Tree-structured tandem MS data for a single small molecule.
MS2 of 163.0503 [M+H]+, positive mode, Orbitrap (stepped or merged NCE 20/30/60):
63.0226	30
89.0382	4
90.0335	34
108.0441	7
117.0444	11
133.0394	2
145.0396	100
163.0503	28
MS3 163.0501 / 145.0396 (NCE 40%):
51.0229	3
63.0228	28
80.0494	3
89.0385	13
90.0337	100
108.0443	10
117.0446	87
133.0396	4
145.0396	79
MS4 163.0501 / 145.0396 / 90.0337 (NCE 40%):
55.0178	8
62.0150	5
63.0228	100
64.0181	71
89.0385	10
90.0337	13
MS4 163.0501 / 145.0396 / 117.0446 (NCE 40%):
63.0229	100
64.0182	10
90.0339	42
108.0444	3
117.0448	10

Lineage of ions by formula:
C8H7N2O2+, minus H2O gives C8H5N2O+, minus C2HNO gives C6H4N+
C8H7N2O2+, minus H2O gives C8H5N2O+, minus CO gives C7H5N2+
FORMULA	C8H6N2O2
SMILES	O=C(O)c1ccc2cccnn12
